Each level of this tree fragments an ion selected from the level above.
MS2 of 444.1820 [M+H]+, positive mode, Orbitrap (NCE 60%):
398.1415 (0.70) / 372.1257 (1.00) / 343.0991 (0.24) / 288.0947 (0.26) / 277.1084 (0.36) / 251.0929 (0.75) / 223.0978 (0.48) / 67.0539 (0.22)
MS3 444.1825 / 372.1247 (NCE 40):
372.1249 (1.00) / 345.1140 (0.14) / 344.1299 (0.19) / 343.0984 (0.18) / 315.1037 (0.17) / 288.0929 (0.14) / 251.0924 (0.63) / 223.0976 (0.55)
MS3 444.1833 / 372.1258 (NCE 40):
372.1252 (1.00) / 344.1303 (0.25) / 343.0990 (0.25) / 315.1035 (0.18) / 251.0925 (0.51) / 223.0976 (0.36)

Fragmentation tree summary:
C25H23FN5O2+, minus CH9FO2 gives C24H14N5+
C25H23FN5O2+, minus C4H8O gives C21H15FN5O+
FORMULA	C25H22FN5O2
SMILES	O=C1Cc2cc(-c3c(-c4ccc(F)cc4)nn4c(N5CCC(O)CC5)nccc34)ccc2N1
